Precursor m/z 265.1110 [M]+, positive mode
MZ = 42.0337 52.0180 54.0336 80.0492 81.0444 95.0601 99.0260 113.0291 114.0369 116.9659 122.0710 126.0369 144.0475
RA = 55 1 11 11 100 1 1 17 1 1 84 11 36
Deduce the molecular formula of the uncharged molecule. C12H17N4OS+. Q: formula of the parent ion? C12H17N4OS+. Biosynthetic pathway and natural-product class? Alkaloids / Nicotinic acid alkaloids. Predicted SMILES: Cc1ncc(C[n+]2csc(CCO)c2C)c(N)n1. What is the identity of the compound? thiamine. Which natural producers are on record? Escherichia coli, Homo sapiens, Trigonella foenum-graecum and 2 more. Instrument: Orbitrap ID-X. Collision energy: NCE 60.
